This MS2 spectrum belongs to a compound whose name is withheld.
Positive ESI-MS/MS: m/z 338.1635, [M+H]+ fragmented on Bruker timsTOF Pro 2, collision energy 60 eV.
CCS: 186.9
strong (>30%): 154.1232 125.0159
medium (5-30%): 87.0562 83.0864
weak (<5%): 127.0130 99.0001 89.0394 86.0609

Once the [M+H]+ adduct is accounted for, M = 338.1635 - 1.0073 = 337.1562 Da.
Elemental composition C17H24ClN3O2 (+1.5 ppm, RDBE 7), picked from 38 formulas within 10 ppm.
Which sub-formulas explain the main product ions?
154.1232 C9H16NO+, loss of C8H9ClN2O
125.0159 C7H6Cl+, loss of C10H19N3O2; chlorobenzyl
89.0394 C7H5+, loss of C10H20ClN3O2
87.0562 C3H7N2O+, loss of C14H18ClNO
86.0609 C4H8NO+, loss of C13H17ClN2O
83.0864 C6H11+, loss of C11H14ClN3O2
Substructure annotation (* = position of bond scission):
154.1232 *CCNC(=O)CC1CCCC1
125.0159 *Cc1ccccc1Cl
89.0394 *Cc1ccccc1*
86.0609 *CCNC(=O)C*
Result: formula C17H24ClN3O2, SMILES O=C(CC1CCCC1)NCCNC(=O)NCc1ccccc1Cl
